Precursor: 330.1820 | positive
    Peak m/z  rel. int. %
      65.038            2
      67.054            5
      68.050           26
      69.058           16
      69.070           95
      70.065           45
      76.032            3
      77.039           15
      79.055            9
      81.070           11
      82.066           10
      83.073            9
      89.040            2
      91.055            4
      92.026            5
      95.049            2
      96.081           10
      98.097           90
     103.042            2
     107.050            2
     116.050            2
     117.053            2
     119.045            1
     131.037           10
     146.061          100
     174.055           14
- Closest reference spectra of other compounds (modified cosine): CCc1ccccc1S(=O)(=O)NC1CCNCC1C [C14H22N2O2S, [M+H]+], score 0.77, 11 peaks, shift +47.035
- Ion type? [M+H]+
- Which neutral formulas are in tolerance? C18H23N3O3 (+2.4 ppm), C9H28N7O2PS (-4.7 ppm), C12H28ClN3O5 (+9.0 ppm), C11H28N3O6P (+9.6 ppm); 36 CHNOPSFCl formulas within 10 ppm
- Provide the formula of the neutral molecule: C18H23N3O3
- Fragment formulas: 146.061 C9H8NO+, 98.097 C6H12N+, 69.070 C5H9+
- Do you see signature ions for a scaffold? 77.039 = phenyl
- Which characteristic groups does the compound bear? amide, methoxy, secondary amine, benzene ring, piperidine
- Suggested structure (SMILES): COc1ccc(-c2cc(C(=O)N(C)C3CCNCC3C)on2)cc1
- Instrument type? Bruker timsTOF Pro 2
- Collision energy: 60 eV
- Collision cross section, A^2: 188.8
